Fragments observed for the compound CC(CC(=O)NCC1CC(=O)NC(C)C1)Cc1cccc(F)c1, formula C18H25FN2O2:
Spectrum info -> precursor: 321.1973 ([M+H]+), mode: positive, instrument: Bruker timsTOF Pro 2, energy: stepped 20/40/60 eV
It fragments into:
**major** 109.045; 126.092; 143.118
**moderate** 82.065; 146.053; 161.077; 179.087; 321.198
CCS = 172.5
